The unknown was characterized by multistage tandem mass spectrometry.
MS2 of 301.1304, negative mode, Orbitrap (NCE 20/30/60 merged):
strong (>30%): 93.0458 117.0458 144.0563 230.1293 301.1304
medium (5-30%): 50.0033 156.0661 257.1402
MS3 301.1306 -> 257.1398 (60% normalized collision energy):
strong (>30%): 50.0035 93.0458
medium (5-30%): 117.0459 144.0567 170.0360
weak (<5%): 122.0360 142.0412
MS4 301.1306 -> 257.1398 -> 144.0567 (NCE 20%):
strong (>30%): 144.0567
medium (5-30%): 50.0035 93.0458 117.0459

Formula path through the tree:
C15H17N4O3- -(CO2)-> C14H17N4O- -(C6H11NO)-> C8H6N3-
What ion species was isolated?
[M-H]-
Molecular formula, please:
C15H18N4O3
Proposed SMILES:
CCC(C)C(NC(=O)c1cnn(-c2cccnc2)c1)C(=O)O
